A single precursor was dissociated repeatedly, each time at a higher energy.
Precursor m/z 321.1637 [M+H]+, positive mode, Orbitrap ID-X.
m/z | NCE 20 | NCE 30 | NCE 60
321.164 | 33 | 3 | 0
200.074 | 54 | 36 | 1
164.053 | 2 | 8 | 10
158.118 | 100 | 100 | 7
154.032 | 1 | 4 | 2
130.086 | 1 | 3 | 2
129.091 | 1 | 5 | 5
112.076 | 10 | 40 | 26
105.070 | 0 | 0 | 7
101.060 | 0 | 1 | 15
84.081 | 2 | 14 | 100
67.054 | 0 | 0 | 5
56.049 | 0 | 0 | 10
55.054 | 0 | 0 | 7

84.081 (C5H10N+) becomes the base peak at high energy, while 158.118 (C8H16NO2+) holds that role at low energy.
Q: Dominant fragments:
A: 200.074 C9H14NO2S+, 164.053 C9H10NS+, 158.118 C8H16NO2+, 112.076 C6H10NO+, 101.060 C5H9O2+, 84.081 C5H10N+
Q: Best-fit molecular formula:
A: C17H24N2O2S
Q: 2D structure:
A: CCOC(=O)C1CCCN(C(=S)Nc2cc(C)cc(C)c2)C1
Q: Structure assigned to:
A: ethyl 1-[(3,5-dimethylanilino)carbothioyl]-3-piperidinecarboxylate
